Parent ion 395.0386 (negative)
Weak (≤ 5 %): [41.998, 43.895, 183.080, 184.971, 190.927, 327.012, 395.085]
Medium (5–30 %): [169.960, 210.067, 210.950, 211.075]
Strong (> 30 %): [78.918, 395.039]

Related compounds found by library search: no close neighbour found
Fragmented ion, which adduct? [M-H]-
What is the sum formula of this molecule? C20H17BrN2O2
Which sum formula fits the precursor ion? C20H16BrN2O2-
Annotate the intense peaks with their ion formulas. 211.075 C14H11O2-; 210.950 C7H4BrN2O-; 210.067 C14H10O2-; 169.960 C6H5BrN-; 78.918 Br-
Marker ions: 78.918 = bromide
Detected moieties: amide; alcohol; aniline nitrogen; benzene ring; aryl bromide
Structure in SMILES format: O=C(NNc1ccccc1Br)C(O)(c1ccccc1)c1ccccc1
MS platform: Orbitrap ID-X
Collision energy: NCE 20
